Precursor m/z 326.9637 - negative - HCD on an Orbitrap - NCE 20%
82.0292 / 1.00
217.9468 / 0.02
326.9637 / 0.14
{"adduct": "[M-H]-", "neutral_mass": "327.9709", "formula": "C11H9IN2O2", "fragments": "82.0292 C4H4NO-", "smiles": "Cc1oncc1C(=O)Nc1ccc(I)cc1"}
